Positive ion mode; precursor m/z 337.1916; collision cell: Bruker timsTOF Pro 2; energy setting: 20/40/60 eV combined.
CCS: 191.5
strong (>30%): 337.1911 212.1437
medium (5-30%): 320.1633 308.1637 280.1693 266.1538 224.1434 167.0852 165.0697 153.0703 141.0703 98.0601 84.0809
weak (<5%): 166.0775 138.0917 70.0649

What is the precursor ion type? [M+H]+. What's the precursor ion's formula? C21H25N2O2+. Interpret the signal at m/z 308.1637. C20H22NO2+. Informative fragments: 84.0809 = tetrahydropyridinium (piperidine type). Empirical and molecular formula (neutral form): C21H24N2O2. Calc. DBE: 11. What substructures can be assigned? amide, lactam, benzene ring, piperidine. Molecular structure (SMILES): c1(C2CCN(C(=O)C3CCC(=O)NC3)CC2)cccc2ccccc12.
